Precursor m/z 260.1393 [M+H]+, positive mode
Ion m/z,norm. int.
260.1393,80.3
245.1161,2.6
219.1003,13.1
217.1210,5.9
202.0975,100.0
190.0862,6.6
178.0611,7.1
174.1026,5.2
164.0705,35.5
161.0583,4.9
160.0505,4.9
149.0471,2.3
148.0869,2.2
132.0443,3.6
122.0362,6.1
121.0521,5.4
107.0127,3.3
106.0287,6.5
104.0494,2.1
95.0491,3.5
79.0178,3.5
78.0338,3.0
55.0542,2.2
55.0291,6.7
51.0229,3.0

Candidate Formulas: C14H17N3O2 (-0.2 ppm), C6H19ClFN7O (-1.3 ppm), C11H21ClF3N (+2.2 ppm); 8 CHNOPSFCl formulas within 5 ppm
Formula: C14H17N3O2
Groups: methoxy; benzene ring
Smiles: COc1cc(OC)cc(-c2nnc3n2CCCC3)c1
Instrument: Orbitrap ID-X, MSn scans merged into one pseudo-MS2
Collision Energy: NCE 20/40/60 merged
